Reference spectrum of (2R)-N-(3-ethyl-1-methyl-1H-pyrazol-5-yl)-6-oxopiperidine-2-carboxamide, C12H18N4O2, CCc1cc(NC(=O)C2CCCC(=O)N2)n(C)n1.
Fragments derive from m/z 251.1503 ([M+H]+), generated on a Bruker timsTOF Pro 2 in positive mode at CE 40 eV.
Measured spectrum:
strong (>30%): 126.1035 [C6H12N3+] 98.0607 [C5H8NO+]
medium (5-30%): 111.0800 98.0720 [C4H8N3+] 70.0658 [C4H8N+]
weak (<5%): 164.1187 [C9H14N3+] 152.0827 [C7H10N3O+] 124.0514 [C5H6N3O+] 109.0765 [C6H9N2+] 97.0644 96.0563 [C4H6N3+] 81.0449 [C4H5N2+]
